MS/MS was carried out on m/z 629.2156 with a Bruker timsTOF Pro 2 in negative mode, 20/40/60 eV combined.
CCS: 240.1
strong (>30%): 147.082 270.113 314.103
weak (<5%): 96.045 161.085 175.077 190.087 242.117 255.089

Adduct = [2M-H]-
Formula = C17H17NO5
Fragments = 314.103 C17H16NO5-; 270.113 C16H16NO3-; 190.087 C11H12NO2-; 175.077 C11H11O2-; 147.082 C10H11O-
Groups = carboxylic acid; amide; benzene ring; furan
Smiles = Cc1cc2c(cc1C)OC(C(=O)NCc1ccc(C(=O)O)o1)C2
